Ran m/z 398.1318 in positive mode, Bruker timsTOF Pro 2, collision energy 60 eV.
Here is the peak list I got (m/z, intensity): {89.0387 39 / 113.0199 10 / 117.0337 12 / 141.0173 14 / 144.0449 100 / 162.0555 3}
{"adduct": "[M+H]+", "formula": "C21H17F2N3O3", "name": "3-[4-(3,4-difluorobenzoyl)piperazine-1-carbonyl]-1,2-dihydroisoquinolin-1-one", "smiles": "O=C(c1ccc(F)c(F)c1)N1CCN(C(=O)c2cc3ccccc3c(=O)[nH]2)CC1"}
